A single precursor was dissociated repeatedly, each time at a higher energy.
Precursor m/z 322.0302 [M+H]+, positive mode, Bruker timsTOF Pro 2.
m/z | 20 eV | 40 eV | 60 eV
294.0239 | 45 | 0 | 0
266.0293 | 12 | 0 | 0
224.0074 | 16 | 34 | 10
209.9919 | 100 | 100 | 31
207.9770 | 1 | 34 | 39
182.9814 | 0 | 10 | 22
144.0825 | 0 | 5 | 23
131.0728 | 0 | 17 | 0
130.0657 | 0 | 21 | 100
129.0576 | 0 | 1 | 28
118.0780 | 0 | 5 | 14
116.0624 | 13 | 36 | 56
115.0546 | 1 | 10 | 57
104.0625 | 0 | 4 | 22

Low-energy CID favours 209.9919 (C9H9BrN+), whereas high-energy CID favours 130.0657 (C9H8N+).
Q: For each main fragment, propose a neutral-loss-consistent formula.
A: 224.0074 C10H11BrN+; 209.9919 C9H9BrN+; 207.9770 C9H7BrN+; 182.9814 C8H8Br+; 144.0825 C10H10N+; 131.0728 C9H9N+; 130.0657 C9H8N+; 129.0576 C9H7N+
Q: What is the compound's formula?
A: C12H12BrN5O
Q: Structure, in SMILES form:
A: O=C(Cn1cnnn1)N1CCc2cccc(Br)c2C1
